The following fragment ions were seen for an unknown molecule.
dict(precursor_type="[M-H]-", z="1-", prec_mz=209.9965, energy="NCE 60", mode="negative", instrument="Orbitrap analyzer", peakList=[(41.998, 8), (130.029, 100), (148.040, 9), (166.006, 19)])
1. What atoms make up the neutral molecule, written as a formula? C9H6ClNO3
2. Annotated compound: 6-Chloro-2-oxoindoline-5-carboxylic acid
3. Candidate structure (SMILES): O=C1Cc2cc(C(=O)O)c(Cl)cc2N1
